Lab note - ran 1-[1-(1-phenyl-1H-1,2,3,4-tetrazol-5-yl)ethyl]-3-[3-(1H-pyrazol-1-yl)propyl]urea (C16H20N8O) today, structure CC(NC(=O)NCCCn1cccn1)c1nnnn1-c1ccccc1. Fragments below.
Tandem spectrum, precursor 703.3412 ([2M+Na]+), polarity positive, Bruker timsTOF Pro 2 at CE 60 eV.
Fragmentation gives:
217.107 | 100 C9H14N4NaO+
174.064 | 36 C7H9N3NaO+
363.164 | 14 C16H20N8NaO+
138.075 | 11
149.086 | 8
218.094 | 5
152.085 | 5
Collision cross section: 255.8
